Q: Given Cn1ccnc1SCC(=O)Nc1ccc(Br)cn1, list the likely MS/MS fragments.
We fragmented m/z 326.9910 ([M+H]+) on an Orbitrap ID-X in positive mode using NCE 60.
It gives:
69.0447 2 C3H5N2+
71.9902 6 C2H2NS+
82.0526 9 C4H6N2+
83.0604 10 C4H7N2+
94.0526 3 C5H6N2+
95.0604 15 C5H7N2+
113.0169 29 C4H5N2S+
115.0325 7 C4H7N2S+
127.0325 100 C5H7N2S+
155.0275 42 C6H7N2OS+
157.9601 4 C5H5BrN+
172.9712 6 C5H6BrN2+
173.9552 13
184.9711 77 C6H6BrN2+
212.9660 31 C7H6BrN2O+
